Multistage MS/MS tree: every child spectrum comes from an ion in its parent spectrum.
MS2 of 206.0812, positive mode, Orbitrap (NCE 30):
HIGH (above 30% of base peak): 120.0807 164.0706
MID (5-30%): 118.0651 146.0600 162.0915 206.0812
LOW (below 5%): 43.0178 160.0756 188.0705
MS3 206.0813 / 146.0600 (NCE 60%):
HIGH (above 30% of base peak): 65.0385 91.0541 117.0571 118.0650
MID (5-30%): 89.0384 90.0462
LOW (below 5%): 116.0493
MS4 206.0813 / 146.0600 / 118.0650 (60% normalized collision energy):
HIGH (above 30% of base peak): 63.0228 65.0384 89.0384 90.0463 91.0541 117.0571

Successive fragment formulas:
C11H12NO3+, minus C2H4O2 gives C9H8NO+, minus CO gives C8H8N+
Adduct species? [M+H]+. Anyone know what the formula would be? C11H11NO3. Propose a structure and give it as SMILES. CC(=O)N1CCc2cc(C(=O)O)ccc21. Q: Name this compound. 1-acetylindoline-5-carboxylic acid.
